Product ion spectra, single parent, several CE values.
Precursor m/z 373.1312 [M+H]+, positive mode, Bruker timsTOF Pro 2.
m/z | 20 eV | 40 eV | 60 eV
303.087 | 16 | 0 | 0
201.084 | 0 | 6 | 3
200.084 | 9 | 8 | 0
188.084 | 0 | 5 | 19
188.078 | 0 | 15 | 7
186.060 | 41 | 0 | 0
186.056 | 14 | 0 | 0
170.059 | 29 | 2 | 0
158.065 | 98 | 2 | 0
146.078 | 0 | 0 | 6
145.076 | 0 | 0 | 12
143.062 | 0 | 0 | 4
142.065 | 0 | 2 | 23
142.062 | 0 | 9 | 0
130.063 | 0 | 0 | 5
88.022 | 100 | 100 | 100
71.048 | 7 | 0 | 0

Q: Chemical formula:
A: C18H20N4O3S
Q: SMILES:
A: CCCC(=O)N1CSCC1C(=O)Nc1ccc(Oc2ncccn2)cc1
Q: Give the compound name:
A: 3-butanoyl-N-[4-(pyrimidin-2-yloxy)phenyl]-1,3-thiazolidine-4-carboxamide
